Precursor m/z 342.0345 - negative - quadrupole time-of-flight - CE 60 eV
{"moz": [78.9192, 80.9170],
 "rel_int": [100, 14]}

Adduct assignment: [M-H]-. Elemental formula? C14H18BrNO4. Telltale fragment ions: 78.9192 = bromide. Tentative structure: COc1ccc(C(=O)NC(CC(C)C)C(=O)O)cc1Br.
